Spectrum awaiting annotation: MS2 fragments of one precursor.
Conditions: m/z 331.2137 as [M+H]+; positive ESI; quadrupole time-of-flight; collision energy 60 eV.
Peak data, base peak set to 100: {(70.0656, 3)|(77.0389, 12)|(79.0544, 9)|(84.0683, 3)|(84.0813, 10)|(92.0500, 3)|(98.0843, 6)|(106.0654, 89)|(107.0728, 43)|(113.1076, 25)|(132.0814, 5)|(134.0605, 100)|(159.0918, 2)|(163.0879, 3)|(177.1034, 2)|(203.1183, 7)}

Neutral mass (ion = [M+H]+): 331.2137 - 1.0073 = 330.2064 Da.
Accurate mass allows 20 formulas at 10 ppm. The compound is C18H26N4O2 (+2.6 ppm, 8 rings plus double bonds).
Candidate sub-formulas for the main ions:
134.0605 C8H8NO+, loss of C10H19N3O
113.1076 C6H13N2+, loss of C12H14N2O2
107.0728 C7H9N+, loss of C11H18N3O2
106.0654 C7H8N+, loss of C11H19N3O2
84.0813 C5H10N+, loss of C13H17N3O2
79.0544 C6H7+, loss of C12H20N4O2
77.0389 C6H5+, loss of C12H22N4O2
Identification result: N-cyclopropyl-2-{4-[2-(6-methylpyridin-3-yl)acetyl]piperazin-1-yl}propanamide (C18H26N4O2) with SMILES Cc1ccc(CC(=O)N2CCN(C(C)C(=O)NC3CC3)CC2)cn1.
